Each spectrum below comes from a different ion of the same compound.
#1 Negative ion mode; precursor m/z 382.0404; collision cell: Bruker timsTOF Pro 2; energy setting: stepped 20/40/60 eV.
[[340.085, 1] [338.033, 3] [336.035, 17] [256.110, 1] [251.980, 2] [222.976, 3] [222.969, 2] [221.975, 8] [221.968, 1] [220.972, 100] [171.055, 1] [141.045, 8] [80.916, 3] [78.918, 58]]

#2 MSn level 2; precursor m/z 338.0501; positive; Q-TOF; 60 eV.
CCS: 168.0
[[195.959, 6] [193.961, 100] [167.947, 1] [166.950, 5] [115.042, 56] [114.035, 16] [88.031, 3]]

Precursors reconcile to 337.0422 from 382.0404 as [M+HCOO]-, 337.0428 from 338.0501 as [M+H]+.
{"formula": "C14H16BrN3O2", "fragments": "from the [M+H]+ precursor, 193.961 C8H5BrN+; 166.950 C7H4Br+; 115.042 C8H5N+; 114.035 C8H4N+", "name": "(2R,3S)-4-[(2-bromo-4-cyanophenyl)methyl]-2-methylmorpholine-3-carboxamide", "smiles": "O1CCN(Cc2ccc(C#N)cc2Br)C(C(N)=O)C1C"}
